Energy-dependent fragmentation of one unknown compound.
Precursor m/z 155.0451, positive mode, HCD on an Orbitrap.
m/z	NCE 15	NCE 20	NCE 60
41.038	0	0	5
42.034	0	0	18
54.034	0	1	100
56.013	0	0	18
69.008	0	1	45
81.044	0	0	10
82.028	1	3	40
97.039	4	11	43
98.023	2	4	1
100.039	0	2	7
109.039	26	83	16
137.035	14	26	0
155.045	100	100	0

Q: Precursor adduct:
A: [M+H]+
Q: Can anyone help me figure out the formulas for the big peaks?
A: 137.035 C6H5N2O2+, 109.039 C5H5N2O+, 97.039 C4H5N2O+, 81.044 C4H5N2+
Q: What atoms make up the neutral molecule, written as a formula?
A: C6H6N2O3
Q: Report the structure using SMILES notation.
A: O=C(O)Cn1cccnc1=O
